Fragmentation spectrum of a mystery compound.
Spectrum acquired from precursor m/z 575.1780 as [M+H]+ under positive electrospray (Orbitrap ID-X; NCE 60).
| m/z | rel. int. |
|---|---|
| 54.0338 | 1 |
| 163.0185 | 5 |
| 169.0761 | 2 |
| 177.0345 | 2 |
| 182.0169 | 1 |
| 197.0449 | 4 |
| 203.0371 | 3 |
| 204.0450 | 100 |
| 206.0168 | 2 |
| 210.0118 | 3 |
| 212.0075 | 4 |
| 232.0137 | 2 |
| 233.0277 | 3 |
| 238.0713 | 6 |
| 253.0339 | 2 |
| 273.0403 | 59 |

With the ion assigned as [M+H]+, the free molecule has mass 575.1780 - 1.0073 = 574.1707.
Formula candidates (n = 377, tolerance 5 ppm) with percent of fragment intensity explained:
C16H25F3N10O10 0.0 ppm, 100%
C27H26ClF3N6O3 0.0 ppm, 100%
C22H26N10O7S +0.1 ppm, 100%
NOTE: C27H26ClF3N6O3 and C16H25F3N10O10 tie on coverage -> reporting C27H26ClF3N6O3 (0.0 ppm, RDBE 16)
Top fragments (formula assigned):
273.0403 C12H9ClF3N2+, loss of C15H18N4O3
233.0277 C12H7ClFN2+, loss of C15H20F2N4O3
203.0371 C11H8ClN2+, loss of C16H19F3N4O3
Solution: Telotristat ethyl (C27H26ClF3N6O3), SMILES CCOC(=O)C(N)Cc1ccc(-c2cc(OC(c3ccc(Cl)cc3-n3ccc(C)n3)C(F)(F)F)nc(N)n2)cc1.
